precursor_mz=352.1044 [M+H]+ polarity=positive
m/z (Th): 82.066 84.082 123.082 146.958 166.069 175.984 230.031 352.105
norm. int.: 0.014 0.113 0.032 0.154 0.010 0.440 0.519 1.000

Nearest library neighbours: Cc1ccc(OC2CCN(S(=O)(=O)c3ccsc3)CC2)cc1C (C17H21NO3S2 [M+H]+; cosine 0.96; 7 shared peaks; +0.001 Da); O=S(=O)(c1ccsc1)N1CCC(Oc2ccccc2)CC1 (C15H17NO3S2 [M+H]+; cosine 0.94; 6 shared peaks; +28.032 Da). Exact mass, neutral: 351.0963. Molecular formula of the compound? C17H21NO3S2. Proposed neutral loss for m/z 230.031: C8H10O. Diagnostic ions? 84.082 = tetrahydropyridinium (piperidine type). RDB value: 8. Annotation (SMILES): Cc1ccc(C)c(OC2CCN(S(=O)(=O)c3ccsc3)CC2)c1. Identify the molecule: 4-(2,5-dimethylphenoxy)-1-(thiophene-3-sulfonyl)piperidine. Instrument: Bruker timsTOF Pro 2. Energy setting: 20 eV. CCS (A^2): 181.3.
